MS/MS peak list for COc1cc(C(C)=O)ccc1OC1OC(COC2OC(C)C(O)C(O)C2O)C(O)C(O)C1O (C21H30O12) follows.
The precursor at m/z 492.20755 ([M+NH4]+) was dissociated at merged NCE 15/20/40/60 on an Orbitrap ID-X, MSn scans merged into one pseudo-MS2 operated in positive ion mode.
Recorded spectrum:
ABUNDANT (over 30%) | 43.01789	167.07036
LESS ABUNDANT (5 to 30%) | 71.04889	85.02814	125.05964	129.05446
LOW ABUNDANCE (up to 5%) | 57.03333	110.03619	147.06522
